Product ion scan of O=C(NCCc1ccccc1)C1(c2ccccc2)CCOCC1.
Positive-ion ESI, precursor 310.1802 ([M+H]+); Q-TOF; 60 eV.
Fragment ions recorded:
{mz: 91.055, int: 100 | mz: 103.055, int: 46 | mz: 105.071, int: 33 | mz: 131.086, int: 25 | mz: 128.063, int: 20 | mz: 117.070, int: 16 | mz: 115.055, int: 14 | mz: 116.062, int: 12}
Collision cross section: 167.0
